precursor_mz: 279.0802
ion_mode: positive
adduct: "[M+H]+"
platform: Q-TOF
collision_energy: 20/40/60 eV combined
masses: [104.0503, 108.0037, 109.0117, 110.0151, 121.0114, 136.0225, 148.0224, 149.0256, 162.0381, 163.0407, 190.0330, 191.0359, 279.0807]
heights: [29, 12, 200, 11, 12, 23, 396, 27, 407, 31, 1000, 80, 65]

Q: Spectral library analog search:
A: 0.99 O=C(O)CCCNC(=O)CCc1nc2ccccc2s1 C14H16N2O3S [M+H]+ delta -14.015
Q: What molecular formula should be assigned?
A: C13H14N2O3S
Q: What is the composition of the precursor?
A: C13H15N2O3S+
Q: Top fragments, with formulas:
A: 190.0330 C10H8NOS+, 162.0381 C9H8NS+, 148.0224 C8H6NS+
Q: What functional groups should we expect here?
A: ester; amide; methoxy; benzene ring; thiazole
Q: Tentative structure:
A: c1cccc2nc(CCC(=O)NCC(=O)OC)sc12
